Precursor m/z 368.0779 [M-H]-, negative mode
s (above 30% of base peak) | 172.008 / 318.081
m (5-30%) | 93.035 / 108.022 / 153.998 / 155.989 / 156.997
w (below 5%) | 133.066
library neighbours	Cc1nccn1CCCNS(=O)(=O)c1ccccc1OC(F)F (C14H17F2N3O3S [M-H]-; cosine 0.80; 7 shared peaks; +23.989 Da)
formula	C17H17F2NO4S
precursor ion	C17H16F2NO4S-
smiles	O=S(=O)(NCC1CCOc2ccccc21)c1ccccc1OC(F)F
instrument	Bruker timsTOF Pro 2
collision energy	40 eV
ccs	179.0
